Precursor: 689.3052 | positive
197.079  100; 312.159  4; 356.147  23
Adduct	[2M+Na]+
Formula	C18H23NO5
Fragments	356.147 C18H23NNaO5+
Smiles	CC(OCC1CCCO1)C(=O)N1CCc2ccccc2C1C(=O)O
Instrument	Bruker timsTOF Pro 2
Collision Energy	60 eV
Ccs	252.8
